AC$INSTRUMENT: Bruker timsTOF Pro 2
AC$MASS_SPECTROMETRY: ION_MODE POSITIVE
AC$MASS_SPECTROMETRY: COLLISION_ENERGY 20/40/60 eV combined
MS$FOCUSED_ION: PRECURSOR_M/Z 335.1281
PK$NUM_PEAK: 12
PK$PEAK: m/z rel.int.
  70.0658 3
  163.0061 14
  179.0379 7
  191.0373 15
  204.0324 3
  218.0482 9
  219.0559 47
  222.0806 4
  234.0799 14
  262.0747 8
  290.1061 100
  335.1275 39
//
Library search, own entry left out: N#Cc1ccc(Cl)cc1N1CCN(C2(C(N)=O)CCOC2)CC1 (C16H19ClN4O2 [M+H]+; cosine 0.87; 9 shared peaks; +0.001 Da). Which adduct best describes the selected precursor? [M+H]+. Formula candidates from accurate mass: C8H21Cl2FN8O (+2.6 ppm), C16H19ClN4O2 (+3.5 ppm), C9H16ClFN10O (+8.1 ppm), C9H24ClFN6S2 (+9.5 ppm); 75 CHNOPSFCl formulas within 10 ppm. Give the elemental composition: C16H19ClN4O2. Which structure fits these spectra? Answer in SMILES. C1CN(c2ccc(C#N)c(Cl)c2)CCN1C1(C(N)=O)CCOC1.
